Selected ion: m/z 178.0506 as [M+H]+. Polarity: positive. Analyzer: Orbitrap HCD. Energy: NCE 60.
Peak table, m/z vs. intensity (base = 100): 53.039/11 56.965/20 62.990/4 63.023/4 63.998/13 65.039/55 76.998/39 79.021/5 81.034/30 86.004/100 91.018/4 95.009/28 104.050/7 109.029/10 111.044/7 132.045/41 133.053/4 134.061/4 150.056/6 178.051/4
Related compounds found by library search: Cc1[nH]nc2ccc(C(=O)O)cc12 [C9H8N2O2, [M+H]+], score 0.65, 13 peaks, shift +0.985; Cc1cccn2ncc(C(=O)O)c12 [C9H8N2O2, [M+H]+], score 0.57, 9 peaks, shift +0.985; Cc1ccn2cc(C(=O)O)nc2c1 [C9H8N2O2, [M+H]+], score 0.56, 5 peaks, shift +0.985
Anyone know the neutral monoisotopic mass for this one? 177.0426
Give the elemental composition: C9H7NO3
Major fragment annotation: 150.056 C8H8NO2+; 134.061 C8H8NO+; 133.053 C8H7NO+; 132.045 C8H6NO+; 104.050 C7H6N+
Q: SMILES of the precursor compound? Cc1nc2cc(C(=O)O)ccc2o1
